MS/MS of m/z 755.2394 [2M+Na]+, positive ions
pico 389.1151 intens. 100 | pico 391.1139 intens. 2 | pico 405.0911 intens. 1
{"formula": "C17H22N2O5S", "precursor_ion": "C34H44N4NaO10S2+", "instrument": "Bruker timsTOF Pro 2", "collision_energy": "20 eV", "ccs": "252.7"}
